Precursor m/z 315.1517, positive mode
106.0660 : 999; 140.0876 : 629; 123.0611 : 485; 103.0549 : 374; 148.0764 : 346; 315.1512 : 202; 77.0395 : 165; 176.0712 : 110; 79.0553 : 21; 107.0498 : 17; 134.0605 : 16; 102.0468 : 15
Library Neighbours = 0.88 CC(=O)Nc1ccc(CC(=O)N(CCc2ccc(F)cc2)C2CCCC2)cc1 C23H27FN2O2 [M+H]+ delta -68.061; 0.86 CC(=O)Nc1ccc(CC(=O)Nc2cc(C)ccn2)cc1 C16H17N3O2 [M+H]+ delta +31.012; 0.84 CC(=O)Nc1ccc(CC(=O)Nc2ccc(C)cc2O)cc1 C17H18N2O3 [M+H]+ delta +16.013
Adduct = [M+H]+
Neutral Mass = 314.1431
Candidate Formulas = C17H24ClFO2 (-1.5 ppm), C18H19FN2O2 (+4.4 ppm), C10H23FN4O4S (+6.4 ppm), C16H27O2PS (-8.0 ppm); 39 CHNOPSFCl formulas within 10 ppm
Formula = C18H19FN2O2
Groups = amide; benzene ring; aryl fluoride
Smiles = C(C)(=O)Nc1ccc(CC(=O)NCCc2cccc(F)c2)cc1
Instrument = Bruker timsTOF Pro 2
Collision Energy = 20/40/60 eV combined
